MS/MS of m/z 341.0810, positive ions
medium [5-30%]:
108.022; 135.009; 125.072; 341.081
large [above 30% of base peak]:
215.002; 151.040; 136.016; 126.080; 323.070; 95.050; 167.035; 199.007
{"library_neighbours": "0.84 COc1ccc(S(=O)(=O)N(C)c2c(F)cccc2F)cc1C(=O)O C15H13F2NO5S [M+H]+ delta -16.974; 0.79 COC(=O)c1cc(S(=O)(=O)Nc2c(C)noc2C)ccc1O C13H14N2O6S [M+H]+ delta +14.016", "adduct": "[M+H]+", "neutral_mass": "340.0729", "formula": "C14H16N2O6S", "fragments": "215.002 C8H7O5S+, 151.040 C8H7O3+, 126.080 C6H10N2O+", "smiles": "CCc1noc(C)c1NS(=O)(=O)c1ccc(OC)c(C(=O)O)c1", "instrument": "Bruker timsTOF Pro 2", "collision_energy": "stepped 20/40/60 eV", "ccs": "173.4"}
